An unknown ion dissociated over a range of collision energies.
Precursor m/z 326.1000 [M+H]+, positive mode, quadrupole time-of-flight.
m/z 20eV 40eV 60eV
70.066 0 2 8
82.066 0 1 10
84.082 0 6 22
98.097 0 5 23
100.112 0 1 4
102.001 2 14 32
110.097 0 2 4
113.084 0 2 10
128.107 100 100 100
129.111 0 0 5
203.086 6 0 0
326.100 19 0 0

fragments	128.107 C7H14NO+, 98.097 C6H12N+, 84.082 C5H10N+
formula	C14H19N3O2S2
smiles	Cc1ccsc1-c1nnc(SCCN2CCOC(C)C2)o1
